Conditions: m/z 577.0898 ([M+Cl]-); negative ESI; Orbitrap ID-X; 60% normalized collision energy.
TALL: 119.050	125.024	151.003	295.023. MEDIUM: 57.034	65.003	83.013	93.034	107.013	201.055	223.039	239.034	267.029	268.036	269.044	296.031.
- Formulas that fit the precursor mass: C30H22O10 (-1.7 ppm), C34H22O5S (+3.0 ppm), C16H24F2N8O7S2 (+4.9 ppm); 348 CHNOPSFCl formulas within 5 ppm
- State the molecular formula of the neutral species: C30H22O10
- Which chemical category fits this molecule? Biflavonoids and polyflavonoids
- Structure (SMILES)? O=C1CC(c2ccc(O)cc2)Oc2c1c(O)cc(O)c2C1C(=O)c2c(O)cc(O)cc2OC1c1ccc(O)cc1
- Producer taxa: Garcinia multiflora, Garcinia kola, among others
